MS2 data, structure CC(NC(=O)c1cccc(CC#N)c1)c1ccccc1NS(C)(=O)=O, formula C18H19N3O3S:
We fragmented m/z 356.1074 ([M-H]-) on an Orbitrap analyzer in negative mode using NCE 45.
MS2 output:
strong (>30%): 41.9980 [CNO-] 78.9854 [CH3O2S-] 159.0556 [C9H7N2O-] 196.0429 [C9H10NO2S-]
medium (5-30%): 63.9619 [O2S-] 76.9697 [CHO2S-] 116.0500 [C8H6N-] 118.0657 [C8H8N-] 170.0273 [C7H8NO2S-]
weak (<5%): 278.1293 [C17H16N3O-]
